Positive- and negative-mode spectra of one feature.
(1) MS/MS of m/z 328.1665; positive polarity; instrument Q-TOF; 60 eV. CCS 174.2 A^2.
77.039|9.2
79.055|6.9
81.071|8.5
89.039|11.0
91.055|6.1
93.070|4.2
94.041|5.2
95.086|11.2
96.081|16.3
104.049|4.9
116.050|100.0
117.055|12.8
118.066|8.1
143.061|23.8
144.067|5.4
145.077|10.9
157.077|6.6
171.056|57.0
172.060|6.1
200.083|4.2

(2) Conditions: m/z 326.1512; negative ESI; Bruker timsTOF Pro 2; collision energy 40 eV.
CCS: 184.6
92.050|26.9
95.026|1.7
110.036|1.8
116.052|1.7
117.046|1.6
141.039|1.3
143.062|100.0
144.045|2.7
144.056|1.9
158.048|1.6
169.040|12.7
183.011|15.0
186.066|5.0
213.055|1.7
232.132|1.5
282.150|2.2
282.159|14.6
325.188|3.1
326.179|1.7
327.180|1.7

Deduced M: 327.1592 from 328.1665 as [M+H]+; 327.1585 from 326.1512 as [M-H]-.
1. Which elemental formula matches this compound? C18H21N3O3
2. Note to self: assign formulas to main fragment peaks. from the [M+H]+ precursor, 171.056 C10H7N2O+; 145.077 C9H9N2+; 143.061 C9H7N2+; 96.081 C6H10N+; 95.086 C7H11+
3. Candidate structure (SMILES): O=C(O)CCC1CCCN(C(=O)c2cncn2-c2ccccc2)C1
